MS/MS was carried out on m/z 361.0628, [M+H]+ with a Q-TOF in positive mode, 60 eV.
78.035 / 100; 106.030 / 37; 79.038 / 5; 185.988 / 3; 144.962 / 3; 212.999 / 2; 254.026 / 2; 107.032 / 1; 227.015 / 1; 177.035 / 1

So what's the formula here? C17H14Cl2N4O. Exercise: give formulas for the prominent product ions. 144.962 C6H3Cl2+; 106.030 C6H4NO+; 78.035 C5H4N+. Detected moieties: amide, benzene ring, pyridine, pyrazole, aryl chloride. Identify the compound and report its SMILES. Cc1nn(-c2ccc(Cl)c(Cl)c2)c(NC(=O)c2cccnc2)c1C.
